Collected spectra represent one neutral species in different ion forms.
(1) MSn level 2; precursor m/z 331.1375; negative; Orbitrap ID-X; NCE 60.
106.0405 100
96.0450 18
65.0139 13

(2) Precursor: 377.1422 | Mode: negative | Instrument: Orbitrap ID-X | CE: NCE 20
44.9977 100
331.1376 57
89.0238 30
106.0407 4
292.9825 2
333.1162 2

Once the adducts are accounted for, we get 332.1448 from 331.1375 as [M-H]-; 332.1440 from 377.1422 as [M+HCOO]-.
What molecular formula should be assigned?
C17H18F2N4O
What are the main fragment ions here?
from the [M-H]- precursor, 106.0405 C5H4N3-; 96.0450 C5H6NO-; 65.0139 C3HN2-
Inferred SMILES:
O=C(C1NCc2[nH]ncc21)N1CCC(c2cccc(F)c2F)CC1
